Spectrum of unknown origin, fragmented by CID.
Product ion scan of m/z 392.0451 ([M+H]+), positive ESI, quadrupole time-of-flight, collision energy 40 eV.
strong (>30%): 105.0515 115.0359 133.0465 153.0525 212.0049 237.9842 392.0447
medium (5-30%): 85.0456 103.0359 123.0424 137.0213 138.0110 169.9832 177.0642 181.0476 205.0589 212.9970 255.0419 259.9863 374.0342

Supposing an [M+H]+ ion, M works out to 392.0451 - 1.0073 = 391.0378 Da.
Candidate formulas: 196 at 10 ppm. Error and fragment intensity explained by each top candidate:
C12H8F3N5O7 +0.6 ppm, 100%
C9H8F6N7O2P -0.8 ppm, 100%
C10H10F5N5O4S +1.2 ppm, 100%
C15H13ClF3N3O2S +2.3 ppm, 100%
The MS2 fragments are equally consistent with C15H13ClF3N3O2S and with C12H8F3N5O7; C15H13ClF3N3O2S is the formula (+2.3 ppm, RDBE 9).
Given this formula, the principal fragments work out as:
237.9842 C9H5ClN3OS+, loss of C6H9F3O
212.0049 C8H7ClN3S+, loss of C7H7F3O2
153.0525 C6H8F3O+, loss of C9H6ClN3OS
133.0465 C6H7F2O+, loss of C9H7ClFN3OS
123.0424 C5H6F3+, loss of C10H8ClN3O2S
115.0359 C6H5F2+, loss of C9H9ClFN3O2S
105.0515 C5H7F2+, loss of C10H7ClFN3O2S
Candidate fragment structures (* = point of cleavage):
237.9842 *C(=O)Nc1nc(-c2ccccc2Cl)ns1
212.0049 *Nc1nc(-c2ccccc2Cl)ns1
153.0525 *C1(C(F)(F)F)CCOCC1
It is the C15H13ClF3N3O2S compound drawn as O=C(Nc1nc(-c2ccccc2Cl)ns1)C1(C(F)(F)F)CCOCC1.
